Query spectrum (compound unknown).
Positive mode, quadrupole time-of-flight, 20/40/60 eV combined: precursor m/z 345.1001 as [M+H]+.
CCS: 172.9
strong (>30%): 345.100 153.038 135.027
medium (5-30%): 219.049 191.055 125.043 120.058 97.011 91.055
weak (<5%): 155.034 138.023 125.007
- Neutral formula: C14H15F3N4OS
- Structure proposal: CC(C)c1ccsc1C(=O)N1CCn2c(nnc2C(F)(F)F)C1
